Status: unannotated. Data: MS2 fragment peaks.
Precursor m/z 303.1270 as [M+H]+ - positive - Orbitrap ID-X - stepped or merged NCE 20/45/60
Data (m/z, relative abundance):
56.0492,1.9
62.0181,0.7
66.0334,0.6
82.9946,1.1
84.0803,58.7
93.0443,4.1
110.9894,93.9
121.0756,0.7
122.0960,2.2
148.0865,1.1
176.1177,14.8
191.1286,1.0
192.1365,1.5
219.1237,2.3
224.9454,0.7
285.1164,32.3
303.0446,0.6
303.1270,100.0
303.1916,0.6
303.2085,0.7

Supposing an [M+H]+ ion, M works out to 303.1270 - 1.0073 = 302.1197 Da.
18 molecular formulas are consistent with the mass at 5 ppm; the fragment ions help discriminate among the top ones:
C14H20ClFN2O2 0.0 ppm, 46%
C13H20FN2O3P +0.6 ppm, 46%
C15H18N4OS -1.4 ppm, 100%
C14H22O5S +3.1 ppm, 44%
C14H20ClFN2O2 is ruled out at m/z 110.9894, a fragment that C15H18N4OS explains as C5H3OS+.
C15H18N4OS accounts for the largest share of fragment intensity and is selected (-1.4 ppm, RDBE 9).
Taking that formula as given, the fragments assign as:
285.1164 C15H17N4S+, loss of water (H2O)
176.1177 C10H14N3+, loss of C5H5NOS
110.9894 C5H3OS+, loss of C10H16N4
93.0443 C5H5N2+, loss of C10H14N2OS
84.0803 C5H10N+, loss of C10H9N3OS; tetrahydropyridinium (piperidine type)
Rough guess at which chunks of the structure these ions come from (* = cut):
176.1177 *Cc1nccc(N2CCCCC2)n1
110.9894 *C(=O)c1cccs1
93.0443 *Cc1nccc(*)n1
84.0803 *N1CCCCC1
All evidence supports C15H18N4OS with the connectivity O=C(NCc1nccc(N2CCCCC2)n1)c1cccs1.
